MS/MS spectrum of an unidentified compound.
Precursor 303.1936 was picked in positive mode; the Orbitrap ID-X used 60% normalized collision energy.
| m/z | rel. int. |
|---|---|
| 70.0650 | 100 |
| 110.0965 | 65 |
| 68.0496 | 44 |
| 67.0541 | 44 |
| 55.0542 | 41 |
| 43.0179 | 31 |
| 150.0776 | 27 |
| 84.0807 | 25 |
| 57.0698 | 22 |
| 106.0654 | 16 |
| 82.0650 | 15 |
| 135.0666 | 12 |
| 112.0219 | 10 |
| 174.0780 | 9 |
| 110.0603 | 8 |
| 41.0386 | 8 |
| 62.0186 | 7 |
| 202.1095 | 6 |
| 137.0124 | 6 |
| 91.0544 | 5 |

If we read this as [M+H]+, the neutral should be 303.1936 - 1.0073 = 302.1863 Da.
Neutral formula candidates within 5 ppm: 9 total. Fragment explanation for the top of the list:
C12H23FN6O2 -1.1 ppm, 85%
C15H22N6O +2.7 ppm, 95%
C13H27N4O2P -2.8 ppm, 85%
The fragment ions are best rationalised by C15H22N6O (delta +2.7 ppm, RDBE 8).
Can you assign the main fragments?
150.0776 C6H8N5+, loss of C9H15NO
110.0965 C7H12N+, loss of C8H11N5O
84.0807 C5H10N+, loss of C10H13N5O
70.0650 C4H8N+, loss of C11H15N5O; pyrrolinium (proline/pyrrolidine immonium)
68.0496 C4H6N+, loss of C11H17N5O
67.0541 C5H7+, loss of C10H16N6O
57.0698 C4H9+, loss of C11H14N6O; butyl cation
55.0542 C4H7+, loss of C11H16N6O
43.0179 C2H3O+, loss of C13H20N6
Match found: C15H22N6O / n1cnc2nc(C)cc(NC3CCN(C4CCOCC4)C3)n12
